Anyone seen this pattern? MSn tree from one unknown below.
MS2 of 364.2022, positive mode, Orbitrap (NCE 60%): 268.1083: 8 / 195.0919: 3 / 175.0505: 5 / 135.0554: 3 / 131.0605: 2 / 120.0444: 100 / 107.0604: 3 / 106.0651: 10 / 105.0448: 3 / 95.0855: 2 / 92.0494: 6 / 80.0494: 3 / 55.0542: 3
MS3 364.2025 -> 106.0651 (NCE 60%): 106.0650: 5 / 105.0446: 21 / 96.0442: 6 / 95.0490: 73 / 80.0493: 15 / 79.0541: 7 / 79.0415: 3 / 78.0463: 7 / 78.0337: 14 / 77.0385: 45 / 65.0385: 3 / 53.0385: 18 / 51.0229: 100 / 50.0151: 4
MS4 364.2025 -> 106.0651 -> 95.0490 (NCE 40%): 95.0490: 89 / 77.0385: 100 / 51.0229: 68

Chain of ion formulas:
C22H26N3O2+ -(C15H18N2O2)-> C7H8N+
1. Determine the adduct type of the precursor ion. [M+H]+
2. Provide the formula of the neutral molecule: C22H25N3O2
3. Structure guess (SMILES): O=C1C(c2cccnc2)N(CC2CCCCC2)C(=O)CN1c1ccccc1
4. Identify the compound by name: 4-(CYCLOHEXYLMETHYL)-1-PHENYL-3-(PYRIDIN-3-YL)PIPERAZINE-2,5-DIONE
